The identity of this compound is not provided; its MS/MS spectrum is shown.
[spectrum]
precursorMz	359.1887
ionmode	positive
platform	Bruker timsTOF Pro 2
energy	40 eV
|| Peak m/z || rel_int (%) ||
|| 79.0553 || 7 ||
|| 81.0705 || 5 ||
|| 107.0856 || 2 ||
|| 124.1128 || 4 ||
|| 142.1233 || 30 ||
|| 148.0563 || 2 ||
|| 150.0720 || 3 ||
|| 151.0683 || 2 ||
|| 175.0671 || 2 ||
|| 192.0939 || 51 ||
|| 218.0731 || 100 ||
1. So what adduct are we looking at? [M+H]+
2. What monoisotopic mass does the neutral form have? 358.1805
3. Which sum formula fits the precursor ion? C19H24FN4O2+
4. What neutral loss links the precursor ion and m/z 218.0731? C8H15NO
5. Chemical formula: C19H23FN4O2
6. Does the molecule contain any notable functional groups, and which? alcohol; urea; benzene ring; pyrrolidine; pyrazole; aryl fluoride
7. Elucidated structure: Cn1nc(NC(=O)N2CC3(CCC3)CC2CO)cc1-c1ccc(F)cc1
